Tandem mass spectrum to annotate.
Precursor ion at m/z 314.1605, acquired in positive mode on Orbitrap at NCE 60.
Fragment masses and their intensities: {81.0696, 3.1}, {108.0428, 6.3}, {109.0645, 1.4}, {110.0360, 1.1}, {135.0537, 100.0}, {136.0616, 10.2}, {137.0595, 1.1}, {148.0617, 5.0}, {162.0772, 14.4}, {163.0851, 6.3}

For [M+H]+ the neutral molecule weighs 314.1605 - 1.0073 = 313.1532.
Note: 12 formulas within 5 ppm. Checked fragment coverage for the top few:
C16H27NOS2 -0.6 ppm, 3%
C11H20ClN9 +0.7 ppm, 98%
C16H19N5O2 -2.1 ppm, 100%
C15H23NO6 +2.2 ppm, 4%
C8H21ClFN9O -3.0 ppm, 75%
Unlike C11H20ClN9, C16H19N5O2 can explain m/z 109.0645, namely as C7H9O+.
Preferred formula C16H19N5O2 -- -2.1 ppm, RDBE 10, strongest fragment support.
With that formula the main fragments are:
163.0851 C7H9N5+, loss of C9H11O2
162.0772 C7H8N5+, loss of C9H12O2
148.0617 C6H6N5+, loss of C10H14O2
136.0616 C5H6N5+, loss of C11H14O2; protonated adenine
135.0537 C5H5N5+, loss of C11H15O2
Substructures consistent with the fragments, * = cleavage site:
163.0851 *CCn1cnc2c(N)ncnc21
162.0772 *CCn1cnc2c(N)ncnc21
148.0617 *Cn1cnc2c(N)ncnc21
136.0616 *n1cnc2c(N)ncnc21
Hence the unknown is CC(C)Oc1ccc(OCCn2cnc3c(N)ncnc32)cc1, corresponding to C16H19N5O2.
